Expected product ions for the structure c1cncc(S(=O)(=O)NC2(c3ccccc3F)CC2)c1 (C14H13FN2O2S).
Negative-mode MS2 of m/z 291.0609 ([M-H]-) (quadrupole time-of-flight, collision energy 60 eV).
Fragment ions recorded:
Dominant	78.035
Intermediate	75.024	95.031
Minor	141.997
CCS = 158.4
